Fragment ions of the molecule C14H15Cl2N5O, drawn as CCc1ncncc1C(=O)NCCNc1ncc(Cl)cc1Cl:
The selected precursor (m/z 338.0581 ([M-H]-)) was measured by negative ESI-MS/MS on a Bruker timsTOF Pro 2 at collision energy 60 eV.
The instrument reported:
(124.992 | 100) (C5H2ClN2-)
(160.968 | 15) (C5H3Cl2N2-)
(97.980 | 9)
(89.015 | 4) (C5HN2-)
CCS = 176.0
